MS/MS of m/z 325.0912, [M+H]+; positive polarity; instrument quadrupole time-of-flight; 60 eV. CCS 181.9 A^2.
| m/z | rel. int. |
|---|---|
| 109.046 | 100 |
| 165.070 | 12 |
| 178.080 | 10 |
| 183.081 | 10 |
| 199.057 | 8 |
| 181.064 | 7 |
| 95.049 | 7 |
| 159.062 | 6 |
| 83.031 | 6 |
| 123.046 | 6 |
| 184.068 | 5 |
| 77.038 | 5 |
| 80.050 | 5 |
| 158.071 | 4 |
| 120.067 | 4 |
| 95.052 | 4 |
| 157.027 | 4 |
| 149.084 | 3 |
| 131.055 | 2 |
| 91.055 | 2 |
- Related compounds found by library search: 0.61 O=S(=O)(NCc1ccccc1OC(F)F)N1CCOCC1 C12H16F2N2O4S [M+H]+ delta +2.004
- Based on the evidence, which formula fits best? C16H17FO4S
- Can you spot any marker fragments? 109.046 = fluorobenzyl, 77.038 = phenyl
- Suggested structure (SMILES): COc1cc(C)c(S(=O)(=O)Cc2ccccc2F)cc1OC
